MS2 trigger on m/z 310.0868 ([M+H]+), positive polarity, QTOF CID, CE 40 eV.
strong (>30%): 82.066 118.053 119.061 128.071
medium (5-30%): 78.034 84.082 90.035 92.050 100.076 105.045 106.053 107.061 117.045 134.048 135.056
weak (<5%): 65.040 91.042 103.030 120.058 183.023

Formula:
C13H15N3O4S
Identify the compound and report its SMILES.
Cc1ncc(S(=O)(=O)N2CC(C)C(C(=O)O)C2)cc1C#N
